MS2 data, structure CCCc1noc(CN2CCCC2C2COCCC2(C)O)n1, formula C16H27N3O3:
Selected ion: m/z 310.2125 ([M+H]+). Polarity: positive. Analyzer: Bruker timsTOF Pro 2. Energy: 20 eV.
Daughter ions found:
(84.081,66) C5H10N+, (166.134,2) C9H16N3+, (180.138,12) C11H18NO+, (194.129,77) C10H16N3O+, (198.149,100) C11H20NO2+, (292.203,4) C16H26N3O2+, (310.214,97) C16H28N3O3+
